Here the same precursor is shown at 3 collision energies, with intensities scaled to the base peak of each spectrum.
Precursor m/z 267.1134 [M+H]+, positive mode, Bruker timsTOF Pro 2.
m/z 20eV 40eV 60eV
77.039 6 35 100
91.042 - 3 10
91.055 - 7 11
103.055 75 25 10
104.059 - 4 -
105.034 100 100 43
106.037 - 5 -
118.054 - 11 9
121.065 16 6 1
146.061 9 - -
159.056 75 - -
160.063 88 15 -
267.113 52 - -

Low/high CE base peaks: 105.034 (C7H5O+) / 77.039 (C6H5+).
1. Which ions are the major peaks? 160.063 C9H8N2O+, 159.056 C9H7N2O+, 121.065 C8H9O+, 118.054 C7H6N2+, 105.034 C7H5O+, 103.055 C8H7+, 91.055 C7H7+, 77.039 C6H5+
2. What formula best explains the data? C16H14N2O2
3. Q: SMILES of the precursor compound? Cc1cccc(OCc2nnc(-c3ccccc3)o2)c1
